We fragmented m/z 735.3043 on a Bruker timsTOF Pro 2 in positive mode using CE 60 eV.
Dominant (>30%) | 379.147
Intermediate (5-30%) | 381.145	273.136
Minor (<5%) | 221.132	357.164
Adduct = [2M+Na]+
Formula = C17H25FN2O3S
Smiles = CC(C)S(=O)(=O)NCC1CCCN(C(=O)Cc2cccc(F)c2)C1
Name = N-({1-[2-(3-fluorophenyl)acetyl]piperidin-3-yl}methyl)propane-2-sulfonamide
